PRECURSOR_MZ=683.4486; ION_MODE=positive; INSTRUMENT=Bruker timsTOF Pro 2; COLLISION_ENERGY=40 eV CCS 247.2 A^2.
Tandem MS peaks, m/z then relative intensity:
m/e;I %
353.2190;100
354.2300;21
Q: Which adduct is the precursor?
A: [2M+Na]+
Q: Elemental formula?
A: C20H30N2O2
